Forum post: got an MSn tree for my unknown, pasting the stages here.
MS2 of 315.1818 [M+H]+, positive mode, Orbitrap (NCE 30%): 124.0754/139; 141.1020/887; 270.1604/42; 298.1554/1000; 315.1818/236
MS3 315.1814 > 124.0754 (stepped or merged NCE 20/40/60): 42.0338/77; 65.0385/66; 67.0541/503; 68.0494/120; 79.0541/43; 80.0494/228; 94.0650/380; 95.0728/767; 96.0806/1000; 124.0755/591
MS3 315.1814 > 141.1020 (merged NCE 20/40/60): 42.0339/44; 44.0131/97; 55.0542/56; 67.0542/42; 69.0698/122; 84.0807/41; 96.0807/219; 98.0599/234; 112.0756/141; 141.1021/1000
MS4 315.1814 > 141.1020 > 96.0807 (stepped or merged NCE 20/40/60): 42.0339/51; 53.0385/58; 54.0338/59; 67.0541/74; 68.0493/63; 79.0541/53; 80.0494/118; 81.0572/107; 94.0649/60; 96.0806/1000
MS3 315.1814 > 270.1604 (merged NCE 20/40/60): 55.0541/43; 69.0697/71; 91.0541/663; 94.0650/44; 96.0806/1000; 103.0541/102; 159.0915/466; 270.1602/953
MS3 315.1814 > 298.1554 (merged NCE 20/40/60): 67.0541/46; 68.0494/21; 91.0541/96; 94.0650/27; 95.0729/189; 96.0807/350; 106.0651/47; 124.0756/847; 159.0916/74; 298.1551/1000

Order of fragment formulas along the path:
C17H23N4O2+ -(C10H13N3O)-> C7H10NO+
C17H23N4O2+ -(C10H10N2O)-> C7H13N2O+ -(CH3NO)-> C6H10N+
C17H23N4O2+ -(CH3NO)-> C16H20N3O+
C17H23N4O2+ -(H3N)-> C17H20N3O2+
1. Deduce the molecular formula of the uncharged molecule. C17H22N4O2
2. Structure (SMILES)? c1ccc(C2CC=NN2C(=O)CN2CCC(C(N)=O)CC2)cc1
